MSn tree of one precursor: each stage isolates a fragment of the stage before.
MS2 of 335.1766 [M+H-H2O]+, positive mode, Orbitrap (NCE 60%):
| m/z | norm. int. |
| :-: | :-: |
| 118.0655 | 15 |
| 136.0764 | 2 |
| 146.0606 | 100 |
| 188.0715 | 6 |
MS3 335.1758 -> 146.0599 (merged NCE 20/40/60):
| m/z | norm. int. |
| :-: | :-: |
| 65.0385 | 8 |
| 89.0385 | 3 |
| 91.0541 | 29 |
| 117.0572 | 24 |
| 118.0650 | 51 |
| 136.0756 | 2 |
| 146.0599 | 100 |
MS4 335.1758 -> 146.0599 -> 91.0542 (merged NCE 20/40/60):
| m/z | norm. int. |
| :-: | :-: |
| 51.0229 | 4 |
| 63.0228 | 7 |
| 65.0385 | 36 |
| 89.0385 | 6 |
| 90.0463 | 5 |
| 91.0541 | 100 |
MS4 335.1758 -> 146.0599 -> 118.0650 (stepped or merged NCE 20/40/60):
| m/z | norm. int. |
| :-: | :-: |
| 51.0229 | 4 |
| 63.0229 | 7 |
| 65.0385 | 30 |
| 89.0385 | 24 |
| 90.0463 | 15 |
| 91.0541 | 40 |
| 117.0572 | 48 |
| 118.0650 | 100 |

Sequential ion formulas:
C21H23N2O2+ -(C12H15NO)-> C9H8NO+ -(C2HNO)-> C7H7+
C21H23N2O2+ -(C12H15NO)-> C9H8NO+ -(CO)-> C8H8N+
Formula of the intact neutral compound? C21H24N2O3
Which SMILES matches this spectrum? CC(=O)N1CCc2cc(C(=O)NCC(O)c3cc(C)cc(C)c3)ccc21
